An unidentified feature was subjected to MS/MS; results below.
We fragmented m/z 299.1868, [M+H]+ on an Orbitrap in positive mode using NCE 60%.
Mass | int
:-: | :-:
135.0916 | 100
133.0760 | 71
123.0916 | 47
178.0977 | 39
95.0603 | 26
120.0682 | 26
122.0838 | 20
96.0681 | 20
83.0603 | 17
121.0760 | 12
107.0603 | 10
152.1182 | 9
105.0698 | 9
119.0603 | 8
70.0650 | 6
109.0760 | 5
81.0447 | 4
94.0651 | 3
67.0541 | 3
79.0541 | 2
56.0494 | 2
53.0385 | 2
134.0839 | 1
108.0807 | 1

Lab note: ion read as [M+H]+, so M = 299.1868 - 1.0073 = 298.1795 Da.
Mass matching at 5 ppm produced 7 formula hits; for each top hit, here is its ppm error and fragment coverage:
C9H24ClFN8 -0.4 ppm, 26%
C17H22N4O +0.5 ppm, 100%
C14H23FN4O2 -3.3 ppm, 100%
Rather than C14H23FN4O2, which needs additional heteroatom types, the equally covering C17H22N4O is selected (+0.5 ppm, RDBE 9).
Product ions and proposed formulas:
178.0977 C9H12N3O+, loss of C8H11N
135.0916 C8H11N2+, loss of C9H12N2O
133.0760 C8H9N2+, loss of C9H14N2O
123.0916 C7H11N2+, loss of C10H12N2O
95.0603 C5H7N2+, loss of C12H16N2O
Explained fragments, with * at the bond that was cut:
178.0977 *C(=O)N1CCC(c2nccn2C)C1
135.0916 *CCC(C*)c1nccn1C
133.0760 *CCC(C*)c1nccn1C
95.0603 *C(*)c1nccn1C
Note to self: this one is Cn1ccnc1C1CCN(C(=O)NCCc2ccccc2)C1, C17H22N4O.
